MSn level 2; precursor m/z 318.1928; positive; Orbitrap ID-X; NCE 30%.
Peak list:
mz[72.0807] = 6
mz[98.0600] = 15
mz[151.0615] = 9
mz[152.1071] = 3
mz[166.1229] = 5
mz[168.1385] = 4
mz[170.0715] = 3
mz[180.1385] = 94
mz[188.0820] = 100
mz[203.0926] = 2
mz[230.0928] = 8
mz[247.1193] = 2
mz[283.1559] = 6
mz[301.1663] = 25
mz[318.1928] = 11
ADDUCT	[M+H]+
NEUTRAL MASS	317.1852
FRAGMENTS	301.1663 C16H21N4O2+, 188.0820 C10H10N3O+, 180.1385 C11H18NO+, 151.0615 C6H7N4O+, 98.0600 C5H8NO+
FORMULA	C16H23N5O2
RDBE	8
SMILES	NC(=O)c1nccnc1N1CCC(CC(=O)N2CCCC2)CC1
